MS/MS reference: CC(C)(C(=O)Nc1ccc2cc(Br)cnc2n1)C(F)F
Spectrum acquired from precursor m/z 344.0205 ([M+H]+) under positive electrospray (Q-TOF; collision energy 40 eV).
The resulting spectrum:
224.9663(999);206.9559(688);249.9616(520) C9H5BrN3O+;93.0514(505) C4H7F2+;65.0207(447);344.0206(216) C13H13BrF2N3O+;223.9826(161);276.0132(105) C12H11BrN3+;73.0459(69) C4H6F+;326.0107(55) C13H11BrF2N3+;296.0193(29) C12H12BrFN3+;120.0632(25) C5H8F2N+;121.0464(25) C5H7F2O+
